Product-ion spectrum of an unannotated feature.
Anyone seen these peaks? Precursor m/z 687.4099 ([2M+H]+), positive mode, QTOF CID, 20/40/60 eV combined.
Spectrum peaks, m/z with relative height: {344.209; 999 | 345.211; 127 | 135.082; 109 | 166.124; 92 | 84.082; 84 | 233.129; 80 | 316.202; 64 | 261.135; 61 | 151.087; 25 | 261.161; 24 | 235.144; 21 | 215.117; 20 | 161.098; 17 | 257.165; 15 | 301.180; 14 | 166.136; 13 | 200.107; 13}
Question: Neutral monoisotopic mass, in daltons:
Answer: 343.2008
Question: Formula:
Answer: C18H25N5O2
Question: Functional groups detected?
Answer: amide; methoxy; secondary amine; benzene ring; piperidine
Question: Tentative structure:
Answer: COc1ccccc1CCN(C)C(=O)c1cn(C2CCNCC2)nn1
